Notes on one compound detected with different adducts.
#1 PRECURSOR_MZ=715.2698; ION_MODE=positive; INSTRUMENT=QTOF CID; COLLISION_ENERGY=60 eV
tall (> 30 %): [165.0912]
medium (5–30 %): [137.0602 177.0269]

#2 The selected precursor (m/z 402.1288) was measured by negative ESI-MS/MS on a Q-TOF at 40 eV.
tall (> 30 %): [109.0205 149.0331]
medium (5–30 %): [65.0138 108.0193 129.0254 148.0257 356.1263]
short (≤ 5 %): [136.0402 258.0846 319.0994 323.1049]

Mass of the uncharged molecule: 357.1313 from 715.2698 as [2M+H]+; 357.1306 from 402.1288 as [M+HCOO]-.
Formula	C16H18F3N3O3
Fragments	from the [2M+H]+ precursor, 177.0269 C6H4F3N2O+; 165.0912 C10H13O2+; 137.0602 C8H9O2+
Smiles	CCOc1cc(CNC(=O)c2cnn(CC(F)(F)F)c2)ccc1OC
